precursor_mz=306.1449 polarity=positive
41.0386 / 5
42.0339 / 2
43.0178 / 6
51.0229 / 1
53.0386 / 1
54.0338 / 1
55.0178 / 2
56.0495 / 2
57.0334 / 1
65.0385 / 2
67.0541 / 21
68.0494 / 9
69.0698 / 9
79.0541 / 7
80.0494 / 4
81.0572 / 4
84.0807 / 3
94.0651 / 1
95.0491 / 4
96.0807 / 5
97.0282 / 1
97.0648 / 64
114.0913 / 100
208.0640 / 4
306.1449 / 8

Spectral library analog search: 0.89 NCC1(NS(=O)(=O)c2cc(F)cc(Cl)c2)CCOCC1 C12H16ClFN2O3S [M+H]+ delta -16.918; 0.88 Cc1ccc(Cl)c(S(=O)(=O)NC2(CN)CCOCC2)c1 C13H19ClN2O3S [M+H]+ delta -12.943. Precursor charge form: [M+H]+. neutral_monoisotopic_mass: 305.1376. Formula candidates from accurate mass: C15H19N3O4 (+0.2 ppm), C12H23ClF3NO2 (+2.2 ppm), C18H18F3N (-5.0 ppm); 15 CHNOPSFCl formulas within 5 ppm. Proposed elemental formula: C15H19N3O4. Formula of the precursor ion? C15H20N3O4+. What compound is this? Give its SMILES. NC(C(=O)Nc1ccc2c(c1)OCC(=O)N2)C1CCOCC1. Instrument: Orbitrap ID-X, MSn scans merged into one pseudo-MS2. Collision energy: NCE 20/30/40/60 merged.
